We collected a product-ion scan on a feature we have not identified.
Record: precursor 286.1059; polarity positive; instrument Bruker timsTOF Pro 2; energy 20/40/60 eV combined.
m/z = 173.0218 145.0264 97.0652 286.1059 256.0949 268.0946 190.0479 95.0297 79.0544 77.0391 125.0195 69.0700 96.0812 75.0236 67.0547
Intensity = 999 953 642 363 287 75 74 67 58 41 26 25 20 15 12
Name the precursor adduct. [M+H-H2O]+
Candidate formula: C14H16F3NO3
Assigned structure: c1(C(=O)NCC2(O)CCOCC2)ccc(C(F)(F)F)cc1
Compound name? N-[(4-hydroxyoxan-4-yl)methyl]-4-(trifluoromethyl)benzamide
